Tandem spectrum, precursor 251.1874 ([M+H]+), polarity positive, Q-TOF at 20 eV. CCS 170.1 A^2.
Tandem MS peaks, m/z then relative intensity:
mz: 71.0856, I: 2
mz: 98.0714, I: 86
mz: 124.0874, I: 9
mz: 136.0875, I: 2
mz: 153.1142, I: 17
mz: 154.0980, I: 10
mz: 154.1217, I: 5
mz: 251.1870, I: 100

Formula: C13H22N4O
Smiles: CCC(C)CC(=O)N1CC(n2nc(C)nc2C)C1
Name: 1-[3-(3,5-dimethyl-1H-1,2,4-triazol-1-yl)azetidin-1-yl]-3-methylpentan-1-one
